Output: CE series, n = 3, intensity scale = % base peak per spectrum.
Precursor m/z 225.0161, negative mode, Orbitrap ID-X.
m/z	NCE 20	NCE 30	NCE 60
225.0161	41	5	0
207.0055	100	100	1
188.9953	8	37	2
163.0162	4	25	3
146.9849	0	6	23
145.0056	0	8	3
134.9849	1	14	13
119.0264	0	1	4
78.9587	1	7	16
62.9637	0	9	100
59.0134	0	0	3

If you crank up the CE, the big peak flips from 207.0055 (C6H8O6P-) to 62.9637 (O2P-).
Precursor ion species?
[M-H]-
Which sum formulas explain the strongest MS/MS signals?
207.0055 C6H8O6P-; 188.9953 C6H6O5P-; 163.0162 C5H8O4P-; 146.9849 C4H4O4P-; 134.9849 C3H4O4P-; 78.9587 O3P-; 62.9637 O2P-
Predicted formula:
C6H11O7P
2D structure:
OC(=O)CCC(CP(=O)(O)O)C(=O)O
Name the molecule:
2-(phosphonomethyl)pentanedioic acid
